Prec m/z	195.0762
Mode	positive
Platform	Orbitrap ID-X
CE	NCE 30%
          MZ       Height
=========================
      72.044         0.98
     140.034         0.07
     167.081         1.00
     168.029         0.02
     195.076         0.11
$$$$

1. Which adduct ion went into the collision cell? [M+H]+
2. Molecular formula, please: C9H10N2O3
3. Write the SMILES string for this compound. CN(C)C(=O)c1ccc(C(=O)O)nc1
